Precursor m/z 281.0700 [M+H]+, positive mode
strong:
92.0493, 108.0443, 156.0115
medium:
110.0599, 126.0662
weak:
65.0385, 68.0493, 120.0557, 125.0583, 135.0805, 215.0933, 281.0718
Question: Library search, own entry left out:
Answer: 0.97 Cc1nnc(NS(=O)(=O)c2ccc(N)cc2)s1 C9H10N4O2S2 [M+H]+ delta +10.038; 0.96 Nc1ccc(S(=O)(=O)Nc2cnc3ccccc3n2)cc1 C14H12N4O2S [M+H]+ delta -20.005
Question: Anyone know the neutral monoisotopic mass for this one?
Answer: 280.0630
Question: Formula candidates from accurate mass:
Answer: C10H14ClFN2O4 (+0.4 ppm), C11H12N4O3S (-1.0 ppm), C5H15Cl2FN6O2 (+3.5 ppm), C6H12F4N4O2S (+3.6 ppm); 22 CHNOPSFCl formulas within 5 ppm
Question: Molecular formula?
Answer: C11H12N4O3S
Question: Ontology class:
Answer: Benzenesulfonamides
Question: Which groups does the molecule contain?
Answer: methoxy, aniline nitrogen, sulfonamide, benzene ring
Question: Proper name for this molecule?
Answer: Sulfalene
Question: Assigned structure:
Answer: COc1nccnc1NS(=O)(=O)c1ccc(N)cc1
Question: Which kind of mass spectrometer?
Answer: Orbitrap ID-X
Question: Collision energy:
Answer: 30% (normalized)
